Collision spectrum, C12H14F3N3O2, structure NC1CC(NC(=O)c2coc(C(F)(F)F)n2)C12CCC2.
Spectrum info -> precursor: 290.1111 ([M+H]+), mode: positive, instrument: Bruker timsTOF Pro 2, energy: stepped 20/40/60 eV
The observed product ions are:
strong (>30%): 163.9958 [C5HF3NO2+] 108.0062 [C3HF3N+] 93.0702 [C7H9+] 91.0546 [C7H7+] 77.0392
medium (5-30%): 273.0856 [C12H12F3N2O2+] 256.0582 [C12H9F3NO2+] 255.0749 [C12H10F3N2O+] 207.0377 [C7H6F3N2O2+] 193.0224 [C6H4F3N2O2+] 181.0228 [C5H4F3N2O2+] 111.0808
CCS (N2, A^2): 173.7
